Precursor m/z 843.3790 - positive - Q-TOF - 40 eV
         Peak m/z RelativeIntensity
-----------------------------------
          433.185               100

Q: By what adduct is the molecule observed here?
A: [2M+Na]+
Q: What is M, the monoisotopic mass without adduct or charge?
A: 410.1954
Q: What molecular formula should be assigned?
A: C22H26N4O4
Q: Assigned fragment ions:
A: 433.185 C22H26N4NaO4+
